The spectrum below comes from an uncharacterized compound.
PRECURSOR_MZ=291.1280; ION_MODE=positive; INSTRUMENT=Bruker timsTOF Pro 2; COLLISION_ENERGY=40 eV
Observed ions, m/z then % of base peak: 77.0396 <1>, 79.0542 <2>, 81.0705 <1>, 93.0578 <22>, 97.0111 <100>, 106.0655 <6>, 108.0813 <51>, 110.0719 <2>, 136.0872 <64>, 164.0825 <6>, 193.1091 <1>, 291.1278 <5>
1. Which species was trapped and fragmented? [M+H]+
2. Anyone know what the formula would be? C14H18N4OS
3. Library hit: N,1-dimethyl-N-[(thiophen-3-yl)methyl]-4,5,6,7-tetrahydro-1H-1,2,3-benzotriazole-6-carboxamide
4. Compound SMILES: CN(Cc1ccsc1)C(=O)C1CCc2nnn(C)c2C1
